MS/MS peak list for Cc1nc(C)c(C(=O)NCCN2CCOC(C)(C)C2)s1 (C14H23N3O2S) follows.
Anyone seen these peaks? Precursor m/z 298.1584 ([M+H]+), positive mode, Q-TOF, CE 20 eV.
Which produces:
**big peaks [over 30%]** 183.059 298.159
**mid-size peaks [5 to 30%]** 116.108 185.055
**small peaks [up to 5%]** 140.017
